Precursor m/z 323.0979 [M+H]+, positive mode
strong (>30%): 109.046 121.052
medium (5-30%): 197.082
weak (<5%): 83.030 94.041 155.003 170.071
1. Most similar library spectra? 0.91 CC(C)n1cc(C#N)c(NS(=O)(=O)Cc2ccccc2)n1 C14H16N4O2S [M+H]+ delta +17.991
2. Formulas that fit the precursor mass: C9H19FO11 (-1.6 ppm), C14H15FN4O2S (+2.0 ppm), C14H24ClO2PS (-5.3 ppm), C10H15FN4O7 (-5.8 ppm), C18H17ClF2O (-9.2 ppm); 72 CHNOPSFCl formulas within 10 ppm
3. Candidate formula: C14H15FN4O2S
4. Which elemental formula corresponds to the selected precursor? C14H16FN4O2S+
5. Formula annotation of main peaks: 109.046 C7H6F+, 94.041 C4H4N3+
6. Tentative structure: CC(C)n1cc(C#N)c(NS(=O)(=O)Cc2ccccc2F)n1
7. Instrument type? Bruker timsTOF Pro 2
8. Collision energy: 40 eV
9. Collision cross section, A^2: 166.9
